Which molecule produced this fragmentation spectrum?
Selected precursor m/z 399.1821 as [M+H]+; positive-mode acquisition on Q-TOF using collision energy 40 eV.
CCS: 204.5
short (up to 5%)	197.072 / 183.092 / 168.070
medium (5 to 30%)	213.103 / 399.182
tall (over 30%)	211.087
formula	C24H22N4O2
smiles	CN(c1ccccc1)c1ccc(C(=O)N2CCC3(C2)C(=O)Nc2ccccc23)cn1
